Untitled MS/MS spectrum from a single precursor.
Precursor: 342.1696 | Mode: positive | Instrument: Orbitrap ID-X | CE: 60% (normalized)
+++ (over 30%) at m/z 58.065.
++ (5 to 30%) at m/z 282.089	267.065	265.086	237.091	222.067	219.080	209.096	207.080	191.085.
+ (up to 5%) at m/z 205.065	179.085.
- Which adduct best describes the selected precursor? [M]+
- Composition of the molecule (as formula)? C20H24NO4+
- What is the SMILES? COc1ccc2c(c1O)-c1c(O)c(OC)cc3c1C(C2)[N+](C)(C)CC3
- Name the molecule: Magnoflorine
